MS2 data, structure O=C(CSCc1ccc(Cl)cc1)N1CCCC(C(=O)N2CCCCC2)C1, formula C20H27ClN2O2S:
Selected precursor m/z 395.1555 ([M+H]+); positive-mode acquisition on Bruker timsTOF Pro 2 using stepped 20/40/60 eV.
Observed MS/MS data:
<pre>
84.081   7 = C5H10N+
86.097   18 = C5H12N+
89.039   5 = C7H5+
98.097   3 = C6H12N+
99.000   2
112.076   7 = C6H10NO+
125.016   100 = C7H6Cl+
168.139   3 = C10H18NO+
197.165   29 = C11H21N2O+
395.156   62 = C20H28ClN2O2S+
</pre>
Collision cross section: 189.0
